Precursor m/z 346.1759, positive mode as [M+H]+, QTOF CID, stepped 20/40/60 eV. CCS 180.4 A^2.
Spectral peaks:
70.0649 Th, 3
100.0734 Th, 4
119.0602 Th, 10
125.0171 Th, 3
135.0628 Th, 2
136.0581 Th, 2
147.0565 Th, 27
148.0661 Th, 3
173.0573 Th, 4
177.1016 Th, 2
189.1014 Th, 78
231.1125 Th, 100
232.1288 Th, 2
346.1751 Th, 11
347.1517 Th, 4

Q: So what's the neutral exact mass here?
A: 345.1689
Q: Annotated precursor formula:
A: C18H24N3O4+
Q: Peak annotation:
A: 231.1125 C13H15N2O2+; 189.1014 C11H13N2O+; 147.0565 C8H7N2O+; 119.0602 C7H7N2+; 100.0734 C5H10NO+
Q: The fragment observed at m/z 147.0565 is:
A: C8H7N2O+
Q: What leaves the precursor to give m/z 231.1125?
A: C5H9NO2
Q: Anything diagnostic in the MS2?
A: 70.0649 = pyrrolinium (proline/pyrrolidine immonium)
Q: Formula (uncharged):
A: C18H23N3O4
Q: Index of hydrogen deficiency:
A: 9
Q: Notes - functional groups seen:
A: carboxylic acid, amide, benzene ring, pyrrolidine, imidazole
Q: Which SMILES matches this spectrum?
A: CCCn1c(=O)n(CCC(=O)N2CCCC2C(=O)O)c2ccccc21
Q: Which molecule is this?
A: (2R)-1-[3-(2-oxo-3-propyl-2,3-dihydro-1H-1,3-benzodiazol-1-yl)propanoyl]pyrrolidine-2-carboxylic acid
